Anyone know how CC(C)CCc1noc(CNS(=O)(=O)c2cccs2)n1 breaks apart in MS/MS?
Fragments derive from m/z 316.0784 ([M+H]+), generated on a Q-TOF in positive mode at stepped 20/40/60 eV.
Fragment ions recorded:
strong (over 30%): 113.1083 [C6H13N2+], 146.9576 [C4H3O2S2+]
medium (5 to 30%): 82.9959 [C4H3S+], 96.0820, 98.9908, 175.0545, 175.9841 [C5H6NO2S2+], 316.0787 [C12H18N3O3S2+]
Ion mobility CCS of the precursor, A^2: 171.7
